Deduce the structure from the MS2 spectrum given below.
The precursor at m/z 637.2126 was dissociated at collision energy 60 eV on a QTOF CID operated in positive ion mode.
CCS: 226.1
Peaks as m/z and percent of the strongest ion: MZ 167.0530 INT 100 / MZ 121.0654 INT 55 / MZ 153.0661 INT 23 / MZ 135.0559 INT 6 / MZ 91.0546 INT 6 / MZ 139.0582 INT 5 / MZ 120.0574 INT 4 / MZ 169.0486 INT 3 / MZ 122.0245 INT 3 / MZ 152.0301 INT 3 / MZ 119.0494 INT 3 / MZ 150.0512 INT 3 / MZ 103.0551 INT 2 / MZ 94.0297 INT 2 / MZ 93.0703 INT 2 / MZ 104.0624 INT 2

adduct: [2M+H]+
formula: C16H18N2O3S
smiles: C(=O)(c1ncccc1O)N(C)C(C)c1ccc(S(C)=O)cc1
